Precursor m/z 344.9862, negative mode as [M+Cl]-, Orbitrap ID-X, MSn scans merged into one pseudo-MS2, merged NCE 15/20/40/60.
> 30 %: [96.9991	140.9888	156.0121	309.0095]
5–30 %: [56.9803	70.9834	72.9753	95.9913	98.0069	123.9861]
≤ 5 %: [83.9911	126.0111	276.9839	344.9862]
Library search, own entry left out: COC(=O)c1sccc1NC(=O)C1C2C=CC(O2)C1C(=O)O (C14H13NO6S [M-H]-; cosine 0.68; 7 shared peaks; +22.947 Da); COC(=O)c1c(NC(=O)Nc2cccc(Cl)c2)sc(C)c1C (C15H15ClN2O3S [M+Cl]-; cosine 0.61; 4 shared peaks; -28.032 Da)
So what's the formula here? C13H11ClN2O3S
What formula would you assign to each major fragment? 309.0095 C13H10ClN2O3S-; 156.0121 C6H6NO2S-; 123.9861 C5H2NOS-; 96.9991 C4H3NS-; 95.9913 C4H2NS-
Characteristic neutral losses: ClH (hydrogen chloride) to 309.0095
What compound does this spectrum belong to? methyl 3-{[(4-chloroanilino)carbonyl]amino}-2-thiophenecarboxylate
Report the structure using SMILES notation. COC(=O)c1sccc1NC(=O)Nc1ccc(Cl)cc1
